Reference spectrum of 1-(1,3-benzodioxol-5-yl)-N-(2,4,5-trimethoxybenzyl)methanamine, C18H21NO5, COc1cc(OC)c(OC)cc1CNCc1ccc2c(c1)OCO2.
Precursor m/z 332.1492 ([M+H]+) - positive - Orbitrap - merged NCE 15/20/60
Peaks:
major: 151.075 [C9H11O2+] 181.086 [C10H13O3+]. moderate: 136.052 [C8H8O2+]. minor: 78.046 [C6H6+] 91.054 [C7H7+] 107.049 [C7H7O+] 108.057 [C7H8O+] 121.028 [C7H5O2+].
